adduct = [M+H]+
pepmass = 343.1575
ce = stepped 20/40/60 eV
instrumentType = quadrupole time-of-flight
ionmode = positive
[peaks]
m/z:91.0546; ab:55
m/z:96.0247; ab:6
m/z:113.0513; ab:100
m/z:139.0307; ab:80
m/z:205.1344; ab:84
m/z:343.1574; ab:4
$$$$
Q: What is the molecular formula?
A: C18H19FN4O2
Q: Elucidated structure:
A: O=C(NCC1CC(=O)N(Cc2ccccc2)C1)Nc1ccncc1F
